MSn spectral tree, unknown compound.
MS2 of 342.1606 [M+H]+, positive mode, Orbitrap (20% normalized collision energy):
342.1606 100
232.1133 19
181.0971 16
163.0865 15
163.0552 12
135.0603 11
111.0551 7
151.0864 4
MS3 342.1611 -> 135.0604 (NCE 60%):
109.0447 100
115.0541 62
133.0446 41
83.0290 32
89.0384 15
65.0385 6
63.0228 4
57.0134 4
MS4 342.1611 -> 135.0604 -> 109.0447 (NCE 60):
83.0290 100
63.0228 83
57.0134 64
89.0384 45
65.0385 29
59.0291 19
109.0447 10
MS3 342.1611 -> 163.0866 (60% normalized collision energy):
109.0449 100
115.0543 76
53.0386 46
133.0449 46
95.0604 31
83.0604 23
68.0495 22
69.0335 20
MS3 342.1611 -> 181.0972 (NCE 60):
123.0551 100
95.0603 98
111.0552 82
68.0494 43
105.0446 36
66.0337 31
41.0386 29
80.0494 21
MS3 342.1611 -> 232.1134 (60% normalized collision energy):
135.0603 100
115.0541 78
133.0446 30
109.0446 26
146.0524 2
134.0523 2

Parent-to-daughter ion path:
C19H21FN3O2+ -(C10H13N3O2)-> C9H8F+ -(C2H2)-> C7H6F+
C19H21FN3O2+ -(C10H10FNO)-> C9H11N2O+
C19H21FN3O2+ -(C5H6N2O)-> C14H15FNO+
Formula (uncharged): C19H20FN3O2. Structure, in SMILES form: Cc1ccc(=O)n(CC2CN(C(=O)C3(c4ccc(F)cc4)CC3)C2)n1.
